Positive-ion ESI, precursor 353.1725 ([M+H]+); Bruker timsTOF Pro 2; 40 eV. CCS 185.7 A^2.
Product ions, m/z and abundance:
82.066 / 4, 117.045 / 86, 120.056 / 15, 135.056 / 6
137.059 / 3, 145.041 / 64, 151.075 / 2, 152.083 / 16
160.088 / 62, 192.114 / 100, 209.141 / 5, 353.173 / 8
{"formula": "C18H20N6O2", "smiles": "COC1CC(CNC(=O)c2ccc3cc[nH]c3n2)N(c2ccncn2)C1"}
